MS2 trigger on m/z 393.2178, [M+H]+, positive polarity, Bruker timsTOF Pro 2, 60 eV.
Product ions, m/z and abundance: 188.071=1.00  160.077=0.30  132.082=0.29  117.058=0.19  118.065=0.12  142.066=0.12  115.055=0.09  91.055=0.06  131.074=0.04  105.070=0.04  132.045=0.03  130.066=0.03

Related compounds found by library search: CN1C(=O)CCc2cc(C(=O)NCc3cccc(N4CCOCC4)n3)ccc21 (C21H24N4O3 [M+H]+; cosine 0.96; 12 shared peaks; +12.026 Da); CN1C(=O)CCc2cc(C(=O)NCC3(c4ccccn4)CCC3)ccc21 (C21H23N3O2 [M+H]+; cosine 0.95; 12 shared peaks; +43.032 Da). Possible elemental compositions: C15H30FN6O3P (+1.1 ppm), C24H28N2O3 (+1.4 ppm), C13H30F2N4O7 (+5.8 ppm), C15H31F3N2O6 (-7.4 ppm); 64 CHNOPSFCl formulas within 10 ppm. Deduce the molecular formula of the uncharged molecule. C24H28N2O3. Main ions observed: 188.071 C11H10NO2+, 160.077 C10H10NO+, 142.066 C10H8N+, 132.082 C9H10N+, 118.065 C8H8N+, 117.058 C8H7N+, 115.055 C9H7+, 91.055 C7H7+. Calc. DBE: 12. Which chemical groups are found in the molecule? amide, lactam, benzene ring. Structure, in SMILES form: Cc1ccccc1C1(CNC(=O)c2ccc3c(c2)CCC(=O)N3C)CCOCC1. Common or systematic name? 1-methyl-N-{[4-(2-methylphenyl)oxan-4-yl]methyl}-2-oxo-1,2,3,4-tetrahydroquinoline-6-carboxamide.
